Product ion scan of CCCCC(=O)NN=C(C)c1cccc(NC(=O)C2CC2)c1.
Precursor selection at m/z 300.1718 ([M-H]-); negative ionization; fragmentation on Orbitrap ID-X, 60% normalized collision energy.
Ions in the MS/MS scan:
# mass/charge, relative abundance
41.9980, 0.078
92.0499, 0.021
100.0762, 0.050
117.0453, 0.173
133.0765, 0.134
146.0716, 0.039
148.0873, 0.129
160.0759, 0.031
185.0712, 1.000
201.1025, 0.301
214.1340, 0.026
